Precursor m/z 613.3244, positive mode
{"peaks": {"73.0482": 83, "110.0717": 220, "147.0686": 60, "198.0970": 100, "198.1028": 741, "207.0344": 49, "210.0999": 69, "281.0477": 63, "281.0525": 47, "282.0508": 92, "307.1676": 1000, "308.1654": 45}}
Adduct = [2M+H]+
Formula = C17H18N6
Fragments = 307.1676 C17H19N6+; 198.1028 C12H12N3+; 110.0717 C5H8N3+
Smiles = CCc1nnc2n1CCN(c1ccnc(-c3ccccc3)n1)C2
Instrument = Bruker timsTOF Pro 2
Collision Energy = 60 eV
Ccs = 232.3
